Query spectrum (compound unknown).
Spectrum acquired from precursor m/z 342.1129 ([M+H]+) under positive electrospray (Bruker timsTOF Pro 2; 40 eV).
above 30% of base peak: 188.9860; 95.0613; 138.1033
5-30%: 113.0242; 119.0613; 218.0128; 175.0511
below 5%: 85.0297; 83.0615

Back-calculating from [M+H]+, 342.1129 - 1.0073 yields a neutral mass of 341.1056 Da.
73 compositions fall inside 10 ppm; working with C14H19N3O5S (+3.2 ppm; RDBE 7).
Consistent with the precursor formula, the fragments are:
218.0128 C7H8NO5S+, loss of C7H12N2
188.9860 C6H5O5S+, loss of C8H15N3
138.1033 C7H12N3+, loss of C7H8O5S
119.0613 C7H7N2+, loss of C7H13NO5S
113.0242 C5H5O3+, loss of C9H15N3O2S
95.0613 C5H7N2+, loss of C9H13NO5S
Candidate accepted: COC(=O)c1ccc(S(=O)(=O)N(Cc2cnn(C)c2)C(C)C)o1, C14H19N3O5S.
